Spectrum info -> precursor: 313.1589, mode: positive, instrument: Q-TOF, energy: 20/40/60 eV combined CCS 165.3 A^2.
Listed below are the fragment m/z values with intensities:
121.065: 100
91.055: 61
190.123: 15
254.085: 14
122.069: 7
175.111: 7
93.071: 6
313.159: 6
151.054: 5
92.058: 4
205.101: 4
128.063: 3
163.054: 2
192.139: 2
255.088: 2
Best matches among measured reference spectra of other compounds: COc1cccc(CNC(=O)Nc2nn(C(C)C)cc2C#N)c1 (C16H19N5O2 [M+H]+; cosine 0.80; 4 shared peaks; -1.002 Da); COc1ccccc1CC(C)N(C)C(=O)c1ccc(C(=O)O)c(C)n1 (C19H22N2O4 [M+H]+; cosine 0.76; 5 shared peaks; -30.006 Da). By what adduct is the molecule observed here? [M+H]+. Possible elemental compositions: C23H20O (+0.7 ppm), C15H24N2O3S (+2.8 ppm), C20H21FO2 (-3.0 ppm), C14H29ClO3S (-3.1 ppm), C18H20F4 (+4.8 ppm); 34 CHNOPSFCl formulas within 10 ppm. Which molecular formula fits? C15H24N2O3S. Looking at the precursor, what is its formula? C15H25N2O3S+. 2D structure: COc1ccccc1CC1CCCN1S(=O)(=O)NC(C)C.
